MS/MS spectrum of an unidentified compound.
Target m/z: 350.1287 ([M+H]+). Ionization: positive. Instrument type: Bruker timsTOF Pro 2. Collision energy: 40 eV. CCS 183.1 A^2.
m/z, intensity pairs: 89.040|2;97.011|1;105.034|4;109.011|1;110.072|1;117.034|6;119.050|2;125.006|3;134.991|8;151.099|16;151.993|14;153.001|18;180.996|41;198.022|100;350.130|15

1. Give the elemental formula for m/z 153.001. C7H5O2S+
2. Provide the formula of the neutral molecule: C15H19N5O3S
3. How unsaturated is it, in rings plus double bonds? 9
4. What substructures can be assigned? amide, sulfonamide, benzene ring
5. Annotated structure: n1nc2n(c1CC)CCN(C(=O)c1ccc(C)c(S(N)(=O)=O)c1)C2
